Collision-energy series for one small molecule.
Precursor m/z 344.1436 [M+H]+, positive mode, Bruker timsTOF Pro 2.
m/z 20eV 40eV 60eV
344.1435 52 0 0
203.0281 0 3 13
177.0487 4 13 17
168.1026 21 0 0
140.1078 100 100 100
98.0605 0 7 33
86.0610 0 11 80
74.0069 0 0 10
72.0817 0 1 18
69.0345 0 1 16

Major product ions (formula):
203.0281 C10H7N2OS+, 177.0487 C9H9N2S+, 168.1026 C9H14NO2+, 140.1078 C8H14NO+, 98.0605 C5H8NO+, 86.0610 C4H8NO+, 72.0817 C4H10N+, 69.0345 C4H5O+
Suggest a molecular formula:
C18H21N3O2S
Tentative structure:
c1(NC(=O)C(C(C)C)N2CCCC2=O)cnc(-c2ccccc2)s1
Name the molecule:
3-methyl-2-(2-oxopyrrolidin-1-yl)-N-(2-phenyl-1,3-thiazol-5-yl)butanamide
